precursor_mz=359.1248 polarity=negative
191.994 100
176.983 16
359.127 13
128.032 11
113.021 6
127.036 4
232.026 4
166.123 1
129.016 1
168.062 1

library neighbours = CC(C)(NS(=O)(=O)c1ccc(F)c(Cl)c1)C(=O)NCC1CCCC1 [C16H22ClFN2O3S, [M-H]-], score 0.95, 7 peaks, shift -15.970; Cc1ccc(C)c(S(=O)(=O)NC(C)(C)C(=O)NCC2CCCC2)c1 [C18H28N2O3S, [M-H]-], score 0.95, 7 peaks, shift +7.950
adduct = [M-H]-
neutral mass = 360.1319
candidate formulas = C16H22F2N2O3S (+0.4 ppm), C19H21FN2O2S (+3.6 ppm), C19H16N6O2 (-3.9 ppm), C14H21F5N2OS (+7.2 ppm); 94 CHNOPSFCl formulas within 10 ppm
formula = C16H22F2N2O3S
rdbe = 6
groups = amide; sulfonamide; benzene ring; aryl fluoride
smiles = CC(C)(NS(=O)(=O)c1ccc(F)c(F)c1)C(=O)NCC1CCCC1
instrument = Bruker timsTOF Pro 2
collision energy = 40 eV
ccs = 182.5
